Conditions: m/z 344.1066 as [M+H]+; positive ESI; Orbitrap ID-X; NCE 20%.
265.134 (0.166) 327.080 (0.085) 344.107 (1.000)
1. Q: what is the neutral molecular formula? C17H17N3O3S
2. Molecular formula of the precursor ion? C17H18N3O3S+
3. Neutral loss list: H3N (ammonia) to 327.080
4. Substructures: methoxy, sulfonamide, benzene ring, pyridine
5. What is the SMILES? COc1ccc2c(-c3ccc(CNS(N)(=O)=O)cc3)ccnc2c1
6. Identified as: Enpp-1-IN-1
